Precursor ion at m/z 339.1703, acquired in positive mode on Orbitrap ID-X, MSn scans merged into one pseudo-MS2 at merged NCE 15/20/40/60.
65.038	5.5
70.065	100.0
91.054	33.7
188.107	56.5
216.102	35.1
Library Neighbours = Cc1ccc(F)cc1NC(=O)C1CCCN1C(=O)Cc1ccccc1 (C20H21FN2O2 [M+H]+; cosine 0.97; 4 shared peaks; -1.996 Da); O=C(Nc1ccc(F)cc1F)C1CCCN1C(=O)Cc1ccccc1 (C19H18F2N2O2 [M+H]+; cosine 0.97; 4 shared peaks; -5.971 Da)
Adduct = [M+H]+
Formula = C20H22N2O3
Smiles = Cc1ccc(NC(=O)C2CCCN2C(=O)Cc2ccccc2)c(O)c1
